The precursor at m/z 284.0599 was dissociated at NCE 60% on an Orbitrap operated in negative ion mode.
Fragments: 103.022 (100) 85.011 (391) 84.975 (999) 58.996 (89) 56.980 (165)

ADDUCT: [M-H]-
CANDIDATE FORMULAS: C8H11F4N5S (+0.2 ppm), C12H15NO5S (+0.3 ppm), C10H9F2N5O3 (-0.6 ppm), C11H13FN3O3P (-2.4 ppm), C12H13ClFN3O2 (-3.0 ppm); 16 CHNOPSFCl formulas within 5 ppm
FORMULA: C12H15NO5S
GROUPS: carboxylic acid; lactam; alcohol; thioether
SMILES: CC(O)C1C(=O)N2C(C(=O)O)=C(C3CCCO3)SC12
NAME: faropenem
